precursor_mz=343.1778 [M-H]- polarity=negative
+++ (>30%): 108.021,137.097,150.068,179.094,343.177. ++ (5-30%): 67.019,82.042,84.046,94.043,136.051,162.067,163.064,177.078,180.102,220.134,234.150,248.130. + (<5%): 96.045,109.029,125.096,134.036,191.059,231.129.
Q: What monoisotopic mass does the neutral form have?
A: 344.1848
Q: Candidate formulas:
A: C18H24N4O3 (+0.7 ppm), C14H29FO8 (+1.3 ppm), C12H30Cl2N6O (-2.1 ppm), C10H28N6O5S (+2.6 ppm), C17H29ClN2O3 (-4.6 ppm); 44 CHNOPSFCl formulas within 10 ppm
Q: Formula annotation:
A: C18H24N4O3
Q: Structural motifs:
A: amide; pyrrolidine; furan; pyrazole
Q: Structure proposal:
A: Cc1oc(C(C)(C)C)cc1C(=O)N1CCC(C(=O)Nc2cn[nH]c2)C1
Q: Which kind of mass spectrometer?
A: Bruker timsTOF Pro 2
Q: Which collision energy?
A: 40 eV
Q: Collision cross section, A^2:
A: 195.8
